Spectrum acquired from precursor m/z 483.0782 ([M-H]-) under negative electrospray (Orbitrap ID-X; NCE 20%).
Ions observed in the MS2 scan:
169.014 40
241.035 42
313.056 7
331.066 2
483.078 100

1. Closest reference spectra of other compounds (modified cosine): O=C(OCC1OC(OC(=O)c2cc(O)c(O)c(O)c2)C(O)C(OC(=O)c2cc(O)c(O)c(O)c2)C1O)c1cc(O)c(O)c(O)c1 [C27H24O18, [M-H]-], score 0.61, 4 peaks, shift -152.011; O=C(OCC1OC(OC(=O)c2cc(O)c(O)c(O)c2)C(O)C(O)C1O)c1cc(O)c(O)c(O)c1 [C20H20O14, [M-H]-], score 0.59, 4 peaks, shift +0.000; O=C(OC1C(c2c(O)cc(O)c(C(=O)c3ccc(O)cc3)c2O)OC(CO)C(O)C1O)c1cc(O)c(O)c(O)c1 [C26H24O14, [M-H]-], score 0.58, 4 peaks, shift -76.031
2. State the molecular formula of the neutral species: C20H20O14
3. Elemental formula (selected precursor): C20H19O14-
4. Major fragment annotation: 313.056 C13H13O9-, 241.035 C10H9O7-, 169.014 C7H5O5-
5. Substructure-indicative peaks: 169.014 = gallate
6. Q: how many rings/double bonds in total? 11
7. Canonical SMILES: c1c(C(=O)OCC2OC(O)C(O)(COC(=O)c3cc(O)c(O)c(O)c3)C2O)cc(O)c(O)c1O
8. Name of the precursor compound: Hamamelitannin
9. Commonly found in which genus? Hamamelis
